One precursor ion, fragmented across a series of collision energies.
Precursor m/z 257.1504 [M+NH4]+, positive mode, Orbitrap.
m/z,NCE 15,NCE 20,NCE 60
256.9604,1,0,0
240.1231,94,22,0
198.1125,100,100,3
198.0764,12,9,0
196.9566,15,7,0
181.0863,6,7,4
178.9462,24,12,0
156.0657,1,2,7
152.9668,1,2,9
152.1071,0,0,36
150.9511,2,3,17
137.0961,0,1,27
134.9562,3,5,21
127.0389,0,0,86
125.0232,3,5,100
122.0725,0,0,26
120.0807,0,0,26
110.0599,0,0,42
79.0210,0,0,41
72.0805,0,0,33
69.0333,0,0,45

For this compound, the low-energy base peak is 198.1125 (C10H16NO3+) and the high-energy base peak is 125.0232 (C6H5O3+).
{"fragments": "240.1231 C12H18NO4+, 198.1125 C10H16NO3+, 198.0764 C9H12NO4+, 152.1071 C9H14NO+, 137.0961 C9H13O+, 127.0389 C6H7O3+, 125.0232 C6H5O3+, 122.0725 C8H10O+", "formula": "C12H17NO4", "np_class": "Polyketides; Cyclic polyketides; 2-pyrone derivatives", "name": "Campyrone C", "smiles": "COc1cc(C(NC(C)=O)C(C)C)oc(=O)c1"}
